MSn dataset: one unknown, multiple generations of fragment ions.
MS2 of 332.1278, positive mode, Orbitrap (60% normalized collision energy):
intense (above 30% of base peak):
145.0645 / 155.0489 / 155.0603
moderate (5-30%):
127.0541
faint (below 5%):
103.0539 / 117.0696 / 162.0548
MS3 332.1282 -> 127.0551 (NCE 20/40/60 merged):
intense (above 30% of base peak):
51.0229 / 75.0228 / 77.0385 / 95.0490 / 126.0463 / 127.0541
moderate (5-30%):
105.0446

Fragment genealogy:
C21H18NO3+ -(C11H11NO3)-> C10H7+
Adduct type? [M+H]+
Which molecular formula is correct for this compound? C21H17NO3
In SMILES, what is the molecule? CN1C(=O)C(O)(CC(=O)c2cccc3ccccc23)c2ccccc21
